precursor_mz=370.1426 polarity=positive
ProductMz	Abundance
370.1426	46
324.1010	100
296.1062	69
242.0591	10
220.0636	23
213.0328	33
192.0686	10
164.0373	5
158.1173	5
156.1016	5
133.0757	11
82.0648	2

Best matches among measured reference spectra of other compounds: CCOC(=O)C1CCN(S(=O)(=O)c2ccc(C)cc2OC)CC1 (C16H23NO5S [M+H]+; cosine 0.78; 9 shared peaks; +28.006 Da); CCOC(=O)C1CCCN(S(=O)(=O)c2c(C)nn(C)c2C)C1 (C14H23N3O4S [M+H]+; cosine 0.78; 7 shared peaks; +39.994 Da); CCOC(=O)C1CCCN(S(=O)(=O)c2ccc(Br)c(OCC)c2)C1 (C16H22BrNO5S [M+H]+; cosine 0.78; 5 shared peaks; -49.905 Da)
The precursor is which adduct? [M+H]+
Monoisotopic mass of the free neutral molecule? 369.1358
Formula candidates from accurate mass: C18H20N5O2P (-0.4 ppm), C16H23N3O5S (-1.4 ppm), C14H17F2N7O3 (-2.1 ppm), C22H18F3NO (+3.5 ppm), C8H23Cl2F2N9O (-4.7 ppm); 41 CHNOPSFCl formulas within 5 ppm
Best-fit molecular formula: C16H23N3O5S
State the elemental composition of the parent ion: C16H24N3O5S+
rdbe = 7
Structure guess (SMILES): CCOC(=O)C1CCN(S(=O)(=O)c2cc3n(c2)CCCNC3=O)CC1
Which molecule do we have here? ETHYL 1-({1-OXO-1H,2H,3H,4H,5H-PYRROLO[1,2-A][1,4]DIAZEPIN-8-YL}SULFONYL)PIPERIDINE-4-CARBOXYLATE
MS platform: Orbitrap ID-X
Which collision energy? NCE 20
